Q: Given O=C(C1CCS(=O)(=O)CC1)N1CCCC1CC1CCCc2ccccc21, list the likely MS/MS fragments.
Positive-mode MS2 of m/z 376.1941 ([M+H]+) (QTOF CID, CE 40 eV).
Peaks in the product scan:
# major (>30%)
131.086 [C10H11+],133.032 [C5H9O2S+],161.028 [C6H9O3S+]
# moderate (5-30%)
91.055 [C7H7+],117.070 [C9H9+],216.175 [C15H22N+]
# minor (<5%)
129.070 [C10H9+],143.086 [C11H11+],157.101 [C12H13+],199.149 [C15H19+],376.195 [C21H30NO3S+]
CCS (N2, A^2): 184.1
